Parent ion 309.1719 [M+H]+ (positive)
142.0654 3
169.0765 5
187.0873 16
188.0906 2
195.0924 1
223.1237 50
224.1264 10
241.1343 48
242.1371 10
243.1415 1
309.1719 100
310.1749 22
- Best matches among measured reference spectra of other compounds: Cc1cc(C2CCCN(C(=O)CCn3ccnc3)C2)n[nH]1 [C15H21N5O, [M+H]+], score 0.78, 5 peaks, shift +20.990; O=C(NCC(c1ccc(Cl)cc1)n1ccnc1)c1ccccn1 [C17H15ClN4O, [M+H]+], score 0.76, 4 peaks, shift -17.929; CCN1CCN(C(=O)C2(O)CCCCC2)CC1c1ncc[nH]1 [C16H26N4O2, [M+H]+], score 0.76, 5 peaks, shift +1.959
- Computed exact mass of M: 308.1637
- Which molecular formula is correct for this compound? C18H20N4O
- Can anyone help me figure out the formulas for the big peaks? 241.1343 C15H17N2O+, 223.1237 C15H15N2+, 187.0873 C11H11N2O+
- Identify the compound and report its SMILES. OCc1cc2ccccc2nc1N1CCC(n2cccn2)CC1
- MS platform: Bruker timsTOF Pro 2
- Collision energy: 20 eV
- CCS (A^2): 169.5
